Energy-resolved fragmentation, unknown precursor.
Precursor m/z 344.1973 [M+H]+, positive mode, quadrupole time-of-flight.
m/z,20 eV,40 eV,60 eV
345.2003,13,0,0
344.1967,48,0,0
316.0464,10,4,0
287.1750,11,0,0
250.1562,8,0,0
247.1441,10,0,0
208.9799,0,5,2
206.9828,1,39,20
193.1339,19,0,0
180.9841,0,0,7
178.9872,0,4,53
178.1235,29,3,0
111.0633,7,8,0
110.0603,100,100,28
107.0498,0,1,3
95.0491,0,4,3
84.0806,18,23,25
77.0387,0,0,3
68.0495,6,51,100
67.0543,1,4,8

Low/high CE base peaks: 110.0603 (C6H8NO+) / 68.0495 (C4H6N+).
Write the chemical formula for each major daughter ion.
193.1339 C11H17N2O+; 178.1235 C11H16NO+; 110.0603 C6H8NO+; 84.0806 C5H10N+; 68.0495 C4H6N+
So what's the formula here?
C19H25N3O3
Suggested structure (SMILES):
Cc1noc(C)c1CN(C)C(=O)NC1CCCC1Oc1ccccc1
What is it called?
3-[(3,5-dimethyl-1,2-oxazol-4-yl)methyl]-3-methyl-1-(2-phenoxycyclopentyl)urea
